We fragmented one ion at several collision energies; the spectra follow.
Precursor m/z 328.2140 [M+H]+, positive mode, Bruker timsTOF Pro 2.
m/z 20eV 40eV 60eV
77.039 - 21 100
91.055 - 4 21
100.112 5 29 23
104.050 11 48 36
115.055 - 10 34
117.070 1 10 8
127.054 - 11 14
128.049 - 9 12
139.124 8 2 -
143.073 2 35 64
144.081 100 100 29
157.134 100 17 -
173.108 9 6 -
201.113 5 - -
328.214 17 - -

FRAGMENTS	157.134 C8H17N2O+, 100.112 C6H14N+, 77.039 C6H5+
FORMULA	C18H25N5O
SMILES	CC(NCC(=O)N1CCCCCC1)c1cn(-c2ccccc2)nn1
NAME	1-(azepan-1-yl)-2-{[1-(1-phenyl-1H-1,2,3-triazol-4-yl)ethyl]amino}ethan-1-one
